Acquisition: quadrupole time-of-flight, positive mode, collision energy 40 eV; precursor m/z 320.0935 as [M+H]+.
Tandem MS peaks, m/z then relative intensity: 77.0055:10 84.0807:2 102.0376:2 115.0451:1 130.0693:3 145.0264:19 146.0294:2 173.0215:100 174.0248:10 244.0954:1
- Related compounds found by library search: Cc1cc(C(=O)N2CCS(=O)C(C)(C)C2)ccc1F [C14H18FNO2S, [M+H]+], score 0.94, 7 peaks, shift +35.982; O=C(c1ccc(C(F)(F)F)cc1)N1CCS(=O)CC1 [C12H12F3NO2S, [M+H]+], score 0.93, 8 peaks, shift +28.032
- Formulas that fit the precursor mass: C14H16F3NO2S (+2.6 ppm), C17H15F2NOS (+6.2 ppm), C10H23FNO3PS2 (+6.7 ppm), C7H13F4N7OS (+7.5 ppm), C9H23ClN3O3PS (-7.5 ppm); 62 CHNOPSFCl formulas within 10 ppm
- Determine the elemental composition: C14H16F3NO2S
- Deduce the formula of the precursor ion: C14H17F3NO2S+
- SMILES: CC1(C)CN(C(=O)c2cccc(C(F)(F)F)c2)CCS1=O
